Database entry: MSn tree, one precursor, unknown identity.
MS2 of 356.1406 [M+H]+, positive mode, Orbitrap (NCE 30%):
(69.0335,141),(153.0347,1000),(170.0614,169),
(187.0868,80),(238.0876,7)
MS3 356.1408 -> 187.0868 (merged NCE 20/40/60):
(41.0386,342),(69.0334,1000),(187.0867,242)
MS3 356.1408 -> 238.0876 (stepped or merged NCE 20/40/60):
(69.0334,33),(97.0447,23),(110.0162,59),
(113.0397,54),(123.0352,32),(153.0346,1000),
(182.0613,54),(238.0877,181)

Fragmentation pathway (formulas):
C19H19FN3O3+ -(C8H8FNO2)-> C11H11N2O+
Which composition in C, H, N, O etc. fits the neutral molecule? C19H18FN3O3
SMILES: Fc1cc(OC)ccc1C(=O)NCC(C)c1nc(-c2ccccc2)no1
